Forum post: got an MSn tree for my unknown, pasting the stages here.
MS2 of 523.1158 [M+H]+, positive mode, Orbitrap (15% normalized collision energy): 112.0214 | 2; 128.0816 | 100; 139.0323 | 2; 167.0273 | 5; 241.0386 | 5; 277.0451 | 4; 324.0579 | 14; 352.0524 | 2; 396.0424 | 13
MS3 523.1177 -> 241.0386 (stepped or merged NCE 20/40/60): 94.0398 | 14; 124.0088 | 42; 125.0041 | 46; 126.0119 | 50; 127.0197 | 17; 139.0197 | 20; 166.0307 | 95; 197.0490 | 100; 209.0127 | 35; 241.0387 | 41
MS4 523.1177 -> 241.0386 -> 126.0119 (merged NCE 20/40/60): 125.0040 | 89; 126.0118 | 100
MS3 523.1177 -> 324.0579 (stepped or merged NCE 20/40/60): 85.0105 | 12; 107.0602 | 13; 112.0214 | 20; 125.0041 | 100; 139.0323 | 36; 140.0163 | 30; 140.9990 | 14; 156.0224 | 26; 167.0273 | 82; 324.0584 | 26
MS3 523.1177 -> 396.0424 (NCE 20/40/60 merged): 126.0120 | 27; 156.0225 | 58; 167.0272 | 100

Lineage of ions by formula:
C19H23N8O6S2+ -(C11H14N4O3S)-> C8H9N4O3S+ -(C4H5NO3)-> C4H4N3S+
C19H23N8O6S2+ -(C7H9N3O4)-> C12H14N5O2S2+
C19H23N8O6S2+ -(C5H9N3O)-> C14H14N5O5S2+
Which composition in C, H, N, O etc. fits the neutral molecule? C19H22N8O6S2
Best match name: cefoselisum
SMILES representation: n1(CC2=C(C(=O)O)N3C(=O)C(NC(=O)C(=NOC)c4csc(N)n4)C3SC2)ccc(=N)n1CCO
